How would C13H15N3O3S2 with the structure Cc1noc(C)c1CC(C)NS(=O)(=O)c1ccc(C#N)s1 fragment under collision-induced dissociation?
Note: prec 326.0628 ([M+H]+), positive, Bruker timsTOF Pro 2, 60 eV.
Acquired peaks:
ProductMz = 68.0505, 77.0399, 80.0505, 81.0580, 82.0657, 94.0653, 95.9908, 96.0816, 107.9908, 111.0925, 123.9858, 171.9527
rel_int = 0.22, 0.19, 0.77, 0.49, 0.20, 0.38, 1.00, 0.39, 0.53, 0.20, 0.79, 0.27
label = C4H6N+, -, C5H6N+, C5H7N+, C5H8N+, C6H8N+, -, C6H10N+, C5H2NS+, C6H11N2+, -, C5H2NO2S2+
